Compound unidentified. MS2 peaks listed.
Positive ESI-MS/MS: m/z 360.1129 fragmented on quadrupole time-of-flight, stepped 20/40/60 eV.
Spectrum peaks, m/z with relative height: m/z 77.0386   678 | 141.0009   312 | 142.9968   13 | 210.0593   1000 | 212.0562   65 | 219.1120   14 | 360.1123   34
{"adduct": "[M+H]+", "neutral_mass": "359.1052", "precursor_ion": "C16H18N5O3S+", "fragments": "210.0593 C10H12NO2S+; 141.0009 C6H5O2S+; 77.0386 C6H5+", "diagnostic_ions": "77.0386 = phenyl", "formula": "C16H17N5O3S", "rdbe": "11", "groups": "sulfonamide; benzene ring; pyrrolidine; pyrazole", "name": "5-[(2R)-1-(benzenesulfonyl)pyrrolidin-2-yl]-3-(5-methyl-1H-pyrazol-3-yl)-1,2,4-oxadiazole", "smiles": "Cc1cc(-c2noc(C3CCCN3S(=O)(=O)c3ccccc3)n2)n[nH]1"}
